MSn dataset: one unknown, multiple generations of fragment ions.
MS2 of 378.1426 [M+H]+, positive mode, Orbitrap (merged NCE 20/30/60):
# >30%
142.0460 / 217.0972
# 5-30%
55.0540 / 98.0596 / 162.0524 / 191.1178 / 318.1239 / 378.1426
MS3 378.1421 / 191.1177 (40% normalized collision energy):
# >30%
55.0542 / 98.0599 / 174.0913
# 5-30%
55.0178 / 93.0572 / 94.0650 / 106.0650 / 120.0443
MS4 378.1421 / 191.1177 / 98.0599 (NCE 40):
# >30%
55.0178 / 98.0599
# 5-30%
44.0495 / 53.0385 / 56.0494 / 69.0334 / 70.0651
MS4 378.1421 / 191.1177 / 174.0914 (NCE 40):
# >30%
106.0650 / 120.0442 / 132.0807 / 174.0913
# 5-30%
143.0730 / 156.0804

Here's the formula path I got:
C19H19F3N3O2+, minus C8H4F3NO gives C11H15N2O+, minus C6H7N gives C5H8NO+
C19H19F3N3O2+, minus C8H4F3NO gives C11H15N2O+, minus H3N gives C11H12NO+
{"formula": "C19H18F3N3O2", "smiles": "O=C(NCC1CC(=O)N(c2ccccc2)C1)Nc1ccccc1C(F)(F)F"}
